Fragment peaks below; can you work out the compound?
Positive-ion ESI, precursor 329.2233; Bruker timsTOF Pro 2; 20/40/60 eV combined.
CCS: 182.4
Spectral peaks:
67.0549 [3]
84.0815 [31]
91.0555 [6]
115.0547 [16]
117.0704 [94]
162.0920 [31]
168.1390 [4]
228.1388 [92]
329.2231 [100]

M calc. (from [M+H-CH3OH]+): 329.2233 + 31.0189 = 360.2422 Da
Tolerance 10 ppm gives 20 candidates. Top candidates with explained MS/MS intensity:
C21H32N2O3 +2.6 ppm, 98%
C11H30F2N8O3 +3.7 ppm, 47%
C15H33N6O2P +5.5 ppm, 92%
C14H29FN8O2 +6.9 ppm, 94%
The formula C21H32N2O3 best accounts for the observed fragments, at +2.6 ppm and RDBE 7.
Going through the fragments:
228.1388 C15H18NO+, loss of C5H11NO
168.1390 C10H18NO+, loss of C10H11NO
162.0920 C10H12NO+, loss of C10H17NO
117.0704 C9H9+, loss of C11H20N2O2
115.0547 C9H7+, loss of C11H22N2O2
91.0555 C7H7+, loss of C13H22N2O2
84.0815 C5H10N+, loss of C15H19NO2
Hit: N-[2-(2-methoxyphenyl)propan-2-yl]-2-[1-(morpholin-4-yl)cyclopentyl]acetamide, C21H32N2O3, COc1ccccc1C(C)(C)NC(=O)CC1(N2CCOCC2)CCCC1
